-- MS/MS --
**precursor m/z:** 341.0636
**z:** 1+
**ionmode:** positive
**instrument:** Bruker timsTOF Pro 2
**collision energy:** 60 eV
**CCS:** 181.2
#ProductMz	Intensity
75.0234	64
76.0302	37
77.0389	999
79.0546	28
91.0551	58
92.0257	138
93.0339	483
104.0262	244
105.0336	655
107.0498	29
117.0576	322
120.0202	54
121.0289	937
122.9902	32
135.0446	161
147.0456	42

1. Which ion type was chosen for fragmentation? [M+H]+
2. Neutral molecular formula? C14H16N2O4S2
3. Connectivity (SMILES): COCCS(=O)(=O)c1ccc(C(=O)N(C)c2nccs2)cc1
4. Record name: 4-(2-methoxyethanesulfonyl)-N-methyl-N-(1,3-thiazol-2-yl)benzamide
